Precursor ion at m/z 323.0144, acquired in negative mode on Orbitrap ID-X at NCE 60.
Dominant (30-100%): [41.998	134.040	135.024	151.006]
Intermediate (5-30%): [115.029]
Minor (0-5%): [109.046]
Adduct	[M-H]-
Neutral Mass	324.0232
Formula	C15H11Cl2FN2O
Diagnostic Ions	41.998 = cyanate
Smiles	O=C(Cc1ccc(F)cc1)NN=Cc1ccc(Cl)cc1Cl
Name	N'-(2,4-dichlorobenzylidene)-2-(4-fluorophenyl)acetohydrazide
